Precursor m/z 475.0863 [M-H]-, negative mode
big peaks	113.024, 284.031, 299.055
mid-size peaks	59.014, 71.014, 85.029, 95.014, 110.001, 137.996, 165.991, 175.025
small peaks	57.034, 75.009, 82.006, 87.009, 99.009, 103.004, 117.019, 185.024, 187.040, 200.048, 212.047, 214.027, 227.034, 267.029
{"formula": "C22H20O12", "precursor_ion": "C22H19O12-", "fragments": "299.055 C16H11O6-; 284.031 C15H8O6-; 175.025 C6H7O6-; 113.024 C5H5O3-; 85.029 C4H5O2-", "diagnostic_ions": "175.025 = glucuronate minus water; 113.024 = hexuronic-acid or hexose ring fragment; 59.014 = acetate or sugar cross-ring ion", "class": "Flavonoid glycosides", "smiles": "c1(-c2ccccc2O)cc(=O)c2c(O)c(OC)c(OC3OC(C(=O)O)C(O)C(O)C3O)cc2o1", "instrument": "Orbitrap ID-X", "collision_energy": "NCE 15/20/30/60 merged"}
